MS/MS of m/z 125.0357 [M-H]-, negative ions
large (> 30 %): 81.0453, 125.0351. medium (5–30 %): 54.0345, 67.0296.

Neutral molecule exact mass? 126.0429
Possible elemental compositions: C5H6N2O2 (+0.4 ppm)
From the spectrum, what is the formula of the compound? C5H6N2O2
double_bond_equivalents: 4
Can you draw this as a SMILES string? O=C(O)Cn1cccn1
Common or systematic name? 2-(1H-Pyrazol-1-Yl)Acetic Acid
MS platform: Orbitrap ID-X
Which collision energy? NCE 20%
